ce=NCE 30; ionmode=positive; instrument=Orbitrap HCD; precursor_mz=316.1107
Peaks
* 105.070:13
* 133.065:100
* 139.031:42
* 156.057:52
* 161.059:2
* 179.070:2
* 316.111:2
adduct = [M+H]+
formula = C18H18ClNO2
smiles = O=C(NCCc1cccc(Cl)c1)C1COc2ccccc2C1
